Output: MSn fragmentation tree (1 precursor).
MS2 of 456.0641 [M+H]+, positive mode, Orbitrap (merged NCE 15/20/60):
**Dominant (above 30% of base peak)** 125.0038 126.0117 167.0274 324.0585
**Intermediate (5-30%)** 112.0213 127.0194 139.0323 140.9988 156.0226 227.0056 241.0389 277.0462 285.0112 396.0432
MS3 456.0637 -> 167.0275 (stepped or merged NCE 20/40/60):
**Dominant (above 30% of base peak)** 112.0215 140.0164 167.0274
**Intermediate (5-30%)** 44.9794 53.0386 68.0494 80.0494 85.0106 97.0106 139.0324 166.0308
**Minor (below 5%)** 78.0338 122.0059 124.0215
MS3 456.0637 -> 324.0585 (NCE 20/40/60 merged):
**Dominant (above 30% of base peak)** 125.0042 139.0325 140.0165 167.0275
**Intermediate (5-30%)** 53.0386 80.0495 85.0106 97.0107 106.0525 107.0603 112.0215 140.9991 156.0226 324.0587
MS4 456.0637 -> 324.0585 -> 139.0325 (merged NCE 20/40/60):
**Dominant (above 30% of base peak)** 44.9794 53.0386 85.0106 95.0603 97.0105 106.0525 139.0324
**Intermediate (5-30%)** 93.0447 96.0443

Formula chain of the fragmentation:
C16H18N5O7S2+ -(C9H11N3O6S)-> C7H7N2OS+
C16H18N5O7S2+ -(C4H4O5)-> C12H14N5O2S2+
formula: C16H17N5O7S2
np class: Amino acids and Peptides > β-lactams > Cephalosporins
smiles: CON=C(C(=O)NC1C(=O)N2C(C(=O)O)=C(COC(C)=O)CSC12)c1csc(N)n1
name: cefotaxime
reported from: Melodinus khasianus, Melodinus cochinchinensis
